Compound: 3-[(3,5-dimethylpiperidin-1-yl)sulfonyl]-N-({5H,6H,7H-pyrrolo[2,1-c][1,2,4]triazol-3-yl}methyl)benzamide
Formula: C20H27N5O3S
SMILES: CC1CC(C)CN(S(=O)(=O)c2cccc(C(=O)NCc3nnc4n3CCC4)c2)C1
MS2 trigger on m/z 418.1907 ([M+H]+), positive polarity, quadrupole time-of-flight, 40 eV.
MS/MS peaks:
105.0339 / 40 C7H5O+; 121.0288 / 18; 122.0718 / 75 C6H8N3+; 168.9959 / 46 C7H5O3S+; 204.1392 / 23; 232.1339 / 37; 280.1009 / 100 C14H18NO3S+; 418.1919 / 85 C20H28N5O3S+
